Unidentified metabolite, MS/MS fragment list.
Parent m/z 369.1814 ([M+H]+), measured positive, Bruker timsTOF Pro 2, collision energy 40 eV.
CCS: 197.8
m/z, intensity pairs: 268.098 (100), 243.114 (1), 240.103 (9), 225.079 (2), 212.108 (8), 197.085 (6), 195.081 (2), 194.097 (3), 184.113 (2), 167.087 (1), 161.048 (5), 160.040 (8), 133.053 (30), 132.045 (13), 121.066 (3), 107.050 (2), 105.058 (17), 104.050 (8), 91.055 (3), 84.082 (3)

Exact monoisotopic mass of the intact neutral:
368.1736
PRECURSOR_FORMULA:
C21H25N2O4+
What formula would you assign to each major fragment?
268.098 C16H14NO3+; 240.103 C15H14NO2+; 133.053 C8H7NO+; 132.045 C8H6NO+; 105.058 C7H7N+
How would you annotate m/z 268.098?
C16H14NO3+
Determine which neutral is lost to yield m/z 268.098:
C5H11NO
Molecular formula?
C21H24N2O4
Double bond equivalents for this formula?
11
Predicted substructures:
amide, alcohol, benzene ring, piperidine
Resolved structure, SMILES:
Cc1cccc(OCC(=O)Nc2cccc(C(=O)N3CCCC(O)C3)c2)c1
